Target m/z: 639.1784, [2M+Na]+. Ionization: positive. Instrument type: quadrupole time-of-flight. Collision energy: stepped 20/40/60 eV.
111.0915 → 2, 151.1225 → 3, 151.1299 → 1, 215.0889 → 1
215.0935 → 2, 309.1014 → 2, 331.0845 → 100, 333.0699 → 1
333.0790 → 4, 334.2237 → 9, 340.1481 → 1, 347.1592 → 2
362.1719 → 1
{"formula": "C13H16N4O3S", "smiles": "Cc1nc(CNC(=O)c2ccn(C(C)C)n2)sc1C(=O)O"}
